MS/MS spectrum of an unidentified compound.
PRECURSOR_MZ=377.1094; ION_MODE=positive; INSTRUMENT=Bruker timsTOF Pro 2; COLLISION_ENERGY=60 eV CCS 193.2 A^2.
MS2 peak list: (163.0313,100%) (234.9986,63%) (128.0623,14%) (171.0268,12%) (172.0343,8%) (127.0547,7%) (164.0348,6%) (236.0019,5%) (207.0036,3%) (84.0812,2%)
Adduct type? [M+H]+. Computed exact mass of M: 376.1012. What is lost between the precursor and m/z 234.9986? C7H14N2O. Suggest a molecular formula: C19H21ClN2O2S. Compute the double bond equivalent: 10. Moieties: amide, benzene ring, piperidine, thiophene, aryl chloride. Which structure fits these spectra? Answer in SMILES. CNC(=O)C1CCCN(C(=O)c2cc(C)c(-c3cccc(Cl)c3)s2)C1.
